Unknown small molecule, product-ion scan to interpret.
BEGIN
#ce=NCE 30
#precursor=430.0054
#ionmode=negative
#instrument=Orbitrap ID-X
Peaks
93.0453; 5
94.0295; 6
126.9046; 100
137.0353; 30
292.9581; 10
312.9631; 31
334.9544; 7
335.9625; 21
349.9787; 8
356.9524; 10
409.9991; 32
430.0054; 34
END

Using [M-H]-, the arithmetic 430.0054 + 1.0073 gives 431.0127 Da for M.
Allowing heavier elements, C15H15FIN3O3 fits at -3.6 ppm (RDBE 9).
Annotated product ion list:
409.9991 C15H13IN3O3-, loss of hydrogen fluoride (FH)
349.9787 C13H9IN3O-, loss of C2H5FO2
335.9625 C12H7IN3O-, loss of C3H7FO2
312.9631 C11H7FIN2-, loss of C4H7NO3
292.9581 C11H6IN2-, loss of C4H8FNO3
126.9046 I-, loss of C15H14FN3O3; iodide
93.0453 C5H5N2-, loss of C10H9FINO3
Answer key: Pimasertib (C15H15FIN3O3); SMILES O=C(NCC(O)CO)c1ccncc1Nc1ccc(I)cc1F
Note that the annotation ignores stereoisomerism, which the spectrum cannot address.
